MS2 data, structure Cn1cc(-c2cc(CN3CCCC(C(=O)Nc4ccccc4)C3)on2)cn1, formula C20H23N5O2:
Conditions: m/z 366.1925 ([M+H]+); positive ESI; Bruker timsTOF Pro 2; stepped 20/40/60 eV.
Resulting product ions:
**TALL (30-100%)** 106.0656 [C7H8N+] / 162.0669 [C8H8N3O+] / 174.0917 [C11H12NO+] / 217.1341 [C13H17N2O+] / 366.1933 [C20H24N5O2+]
**MEDIUM (5-30%)** 134.0717 [C7H8N3+] / 245.1402 [C13H17N4O+] / 273.1349 [C14H17N4O2+]
CCS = 198.9
